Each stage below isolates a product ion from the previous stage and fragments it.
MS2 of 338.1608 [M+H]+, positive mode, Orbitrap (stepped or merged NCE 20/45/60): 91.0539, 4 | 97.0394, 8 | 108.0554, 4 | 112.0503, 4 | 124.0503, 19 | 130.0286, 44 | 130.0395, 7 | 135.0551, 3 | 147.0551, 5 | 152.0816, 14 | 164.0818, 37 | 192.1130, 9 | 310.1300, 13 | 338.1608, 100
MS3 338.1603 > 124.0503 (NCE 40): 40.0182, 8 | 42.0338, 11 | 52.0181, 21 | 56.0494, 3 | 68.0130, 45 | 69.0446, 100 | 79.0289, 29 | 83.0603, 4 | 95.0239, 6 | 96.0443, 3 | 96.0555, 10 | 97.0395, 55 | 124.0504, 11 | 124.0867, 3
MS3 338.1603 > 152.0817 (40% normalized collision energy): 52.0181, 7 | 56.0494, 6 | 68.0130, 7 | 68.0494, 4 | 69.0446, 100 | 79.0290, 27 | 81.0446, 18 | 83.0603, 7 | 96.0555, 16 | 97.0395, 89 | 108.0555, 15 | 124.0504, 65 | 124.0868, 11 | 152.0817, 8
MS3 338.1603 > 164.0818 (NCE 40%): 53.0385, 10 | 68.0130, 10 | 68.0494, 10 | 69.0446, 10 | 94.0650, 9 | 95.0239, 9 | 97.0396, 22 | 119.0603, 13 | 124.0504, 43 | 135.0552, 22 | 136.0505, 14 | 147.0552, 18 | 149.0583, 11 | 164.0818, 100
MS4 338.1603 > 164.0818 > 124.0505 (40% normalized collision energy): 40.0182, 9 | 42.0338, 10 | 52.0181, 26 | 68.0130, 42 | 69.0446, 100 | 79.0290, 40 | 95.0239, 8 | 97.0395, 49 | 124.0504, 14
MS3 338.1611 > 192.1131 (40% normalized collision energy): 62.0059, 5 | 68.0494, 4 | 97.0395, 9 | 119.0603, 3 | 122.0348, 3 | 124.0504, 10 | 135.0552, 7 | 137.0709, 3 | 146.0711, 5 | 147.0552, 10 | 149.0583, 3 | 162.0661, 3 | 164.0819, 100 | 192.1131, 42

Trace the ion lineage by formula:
C18H20N5O2+ -(C13H14N2O)-> C5H6N3O+
C18H20N5O2+ -(C11H10N2O)-> C7H10N3O+
C18H20N5O2+ -(C10H10N2O)-> C8H10N3O+ -(C3H4)-> C5H6N3O+
C18H20N5O2+ -(C8H6N2O)-> C10H14N3O+
1. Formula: C18H19N5O2
2. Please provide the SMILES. CCOc1nccnc1N1CCC(NC(=O)c2ccc(C#N)cc2)C1
3. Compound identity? 4-CYANO-N-[1-(3-ETHOXYPYRAZIN-2-YL)PYRROLIDIN-3-YL]BENZAMIDE
